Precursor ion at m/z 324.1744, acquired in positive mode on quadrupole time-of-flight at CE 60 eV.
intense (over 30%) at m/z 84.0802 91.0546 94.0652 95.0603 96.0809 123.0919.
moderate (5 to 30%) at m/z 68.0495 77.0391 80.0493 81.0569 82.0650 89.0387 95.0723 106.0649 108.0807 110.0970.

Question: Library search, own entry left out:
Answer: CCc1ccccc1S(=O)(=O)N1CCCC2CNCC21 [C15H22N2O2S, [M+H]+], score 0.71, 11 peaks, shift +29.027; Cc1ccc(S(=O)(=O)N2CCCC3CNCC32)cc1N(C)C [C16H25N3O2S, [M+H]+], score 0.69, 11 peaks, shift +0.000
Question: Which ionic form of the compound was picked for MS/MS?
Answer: [M+H]+
Question: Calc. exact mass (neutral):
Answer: 323.1667
Question: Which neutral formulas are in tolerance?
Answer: C16H25N3O2S (+1.2 ppm), C14H27FNO4P (+2.9 ppm), C14H30NO3PS (-4.0 ppm), C8H21F4N7O2 (-6.7 ppm), C13H29N3O2S2 (-9.3 ppm); 27 CHNOPSFCl formulas within 10 ppm
Question: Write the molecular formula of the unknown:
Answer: C16H25N3O2S
Question: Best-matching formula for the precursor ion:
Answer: C16H26N3O2S+
Question: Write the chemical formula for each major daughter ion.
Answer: 123.0919 C7H11N2+, 96.0809 C6H10N+, 95.0723 C6H9N+, 95.0603 C5H7N2+, 94.0652 C6H8N+, 91.0546 C7H7+, 89.0387 C7H5+, 84.0802 C5H10N+
Question: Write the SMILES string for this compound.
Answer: CN(C)Cc1ccc(S(=O)(=O)N2CCCC3CNCC32)cc1
